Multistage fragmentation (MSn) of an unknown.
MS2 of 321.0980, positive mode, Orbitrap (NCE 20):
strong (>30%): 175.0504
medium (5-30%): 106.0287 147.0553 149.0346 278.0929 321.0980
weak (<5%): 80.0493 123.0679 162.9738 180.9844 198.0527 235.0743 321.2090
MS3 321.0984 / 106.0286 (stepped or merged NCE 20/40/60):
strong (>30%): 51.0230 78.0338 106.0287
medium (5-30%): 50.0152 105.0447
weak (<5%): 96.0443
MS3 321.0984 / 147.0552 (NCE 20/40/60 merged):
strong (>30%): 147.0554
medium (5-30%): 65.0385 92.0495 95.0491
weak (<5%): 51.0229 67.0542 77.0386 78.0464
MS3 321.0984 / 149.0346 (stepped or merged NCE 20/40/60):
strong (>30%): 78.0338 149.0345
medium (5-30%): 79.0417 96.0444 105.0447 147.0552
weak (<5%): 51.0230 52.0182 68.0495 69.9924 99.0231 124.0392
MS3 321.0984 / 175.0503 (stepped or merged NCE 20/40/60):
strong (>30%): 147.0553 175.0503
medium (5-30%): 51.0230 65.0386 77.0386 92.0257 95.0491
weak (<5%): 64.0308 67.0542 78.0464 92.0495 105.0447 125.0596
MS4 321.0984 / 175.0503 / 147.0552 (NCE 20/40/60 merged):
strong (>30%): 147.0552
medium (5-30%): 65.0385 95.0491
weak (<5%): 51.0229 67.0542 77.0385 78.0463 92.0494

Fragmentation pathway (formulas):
C17H13N4O3+, minus C9H6N2O2 gives C8H7N2O+
C17H13N4O3+, minus C8H6N2O gives C9H7N2O2+, minus CO gives C8H7N2O+
Ion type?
[M+H]+
Which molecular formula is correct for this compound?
C17H12N4O3
Give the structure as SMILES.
COc1ccc(-c2noc(-c3cc(-c4cccnc4)on3)n2)cc1
